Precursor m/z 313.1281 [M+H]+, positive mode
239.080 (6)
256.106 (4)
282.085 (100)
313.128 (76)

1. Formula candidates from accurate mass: C10H17N8O2P (-1.2 ppm), C14H15F3N4O (+3.3 ppm), C13H19F3O5 (+7.6 ppm), C7H12F4N10 (+8.2 ppm); 43 CHNOPSFCl formulas within 10 ppm
2. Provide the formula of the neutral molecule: C14H15F3N4O
3. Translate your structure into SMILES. CCc1c(NC(=O)NC)cnn1-c1cccc(C(F)(F)F)c1
4. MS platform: Bruker timsTOF Pro 2
5. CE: 20 eV
6. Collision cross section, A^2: 172.3
